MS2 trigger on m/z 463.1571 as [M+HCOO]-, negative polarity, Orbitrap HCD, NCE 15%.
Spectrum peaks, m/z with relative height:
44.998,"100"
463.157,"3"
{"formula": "C17H17F3N10", "smiles": "Cc1nc2ncnn2c(N2CCN(c3ccc4nnc(C(F)(F)F)n4n3)CC2)c1C"}
